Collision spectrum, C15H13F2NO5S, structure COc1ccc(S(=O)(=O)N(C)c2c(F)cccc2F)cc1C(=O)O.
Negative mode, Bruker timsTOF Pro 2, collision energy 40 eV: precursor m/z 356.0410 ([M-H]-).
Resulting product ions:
Mz = { 139.994,142.048,76.033,95.031,121.029,212.053,171.011,105.035,198.073 };
relInt = { 100,21,20,13,9,9,4,4,2 };
label = ["C6H4O2S-","C7H6F2N-","","","C7H5O2-","","","C7H5O-",""]
Ion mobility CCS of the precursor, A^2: 172.3
